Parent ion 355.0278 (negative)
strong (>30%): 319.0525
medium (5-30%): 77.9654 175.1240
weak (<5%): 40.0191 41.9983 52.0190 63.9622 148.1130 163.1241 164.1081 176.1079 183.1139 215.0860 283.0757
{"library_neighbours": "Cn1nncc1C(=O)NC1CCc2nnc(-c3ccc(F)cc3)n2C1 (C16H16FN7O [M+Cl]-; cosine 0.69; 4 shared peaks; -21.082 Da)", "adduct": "[M+Cl]-", "candidate_formulas": "C21H8N2O2 (-0.6 ppm), C14H8N8S (-2.7 ppm), C8H7F3N8O3 (-2.9 ppm), C9H19F2N2O2PS2 (-3.0 ppm), C12H17ClN2O4S (-4.2 ppm); 46 CHNOPSFCl formulas within 5 ppm", "formula": "C12H17ClN2O4S", "groups": "amide, sulfonamide, piperidine, furan, aryl chloride", "smiles": "CCC1CCCN(C(=O)c2cc(S(N)(=O)=O)oc2Cl)C1", "instrument": "Orbitrap ID-X, MSn scans merged into one pseudo-MS2", "collision_energy": "merged NCE 15/20/40/60"}
